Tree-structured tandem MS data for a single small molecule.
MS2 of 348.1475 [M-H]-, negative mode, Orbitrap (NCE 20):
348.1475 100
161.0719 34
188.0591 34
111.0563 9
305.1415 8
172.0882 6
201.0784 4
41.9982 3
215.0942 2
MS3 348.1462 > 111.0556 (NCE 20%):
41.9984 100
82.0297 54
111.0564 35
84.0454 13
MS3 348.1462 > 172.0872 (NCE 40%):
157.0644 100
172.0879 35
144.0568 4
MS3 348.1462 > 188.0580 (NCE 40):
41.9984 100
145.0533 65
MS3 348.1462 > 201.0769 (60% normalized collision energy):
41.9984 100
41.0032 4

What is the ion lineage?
C19H18N5O2- -(C11H12O)-> C8H6N5O-
C19H18N5O2- -(C9H9NO)-> C10H9N4O-
Formula	C19H19N5O2
Smiles	Cc1ccccc1NC(=O)Cn1nc(-c2cccnc2)n(C2CC2)c1=O
